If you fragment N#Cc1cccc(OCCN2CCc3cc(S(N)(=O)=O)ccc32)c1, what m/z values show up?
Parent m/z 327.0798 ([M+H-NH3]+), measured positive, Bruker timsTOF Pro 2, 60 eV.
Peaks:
- Big peaks [> 30 %]: 131.0740 130.0661
- Mid-size peaks [5–30 %]: 119.0734 118.0656 117.0589 105.0579 103.0544
